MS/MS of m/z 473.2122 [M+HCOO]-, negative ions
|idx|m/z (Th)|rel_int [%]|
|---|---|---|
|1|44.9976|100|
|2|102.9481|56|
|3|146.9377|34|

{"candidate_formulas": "C22H26F2N6O (+0.9 ppm), C19H27F3N6O2 (-1.8 ppm), C21H36ClF3OS (+2.9 ppm), C11H28F4N8O5 (+4.9 ppm); 59 CHNOPSFCl formulas within 5 ppm", "formula": "C22H26F2N6O", "precursor_ion": "C23H27F2N6O3-", "instrument": "Orbitrap ID-X", "collision_energy": "60% (normalized)"}
